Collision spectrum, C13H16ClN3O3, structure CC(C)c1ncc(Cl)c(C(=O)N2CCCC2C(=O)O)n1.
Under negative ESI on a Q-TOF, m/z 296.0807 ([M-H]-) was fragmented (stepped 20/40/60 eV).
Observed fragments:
Large, over 30%: 155.038 [C7H8ClN2-] | Medium, 5 to 30%: 296.080 [C13H15ClN3O3-], 224.096 [C11H15ClN3-], 188.120 [C11H14N3-]
Ion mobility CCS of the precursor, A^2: 167.4
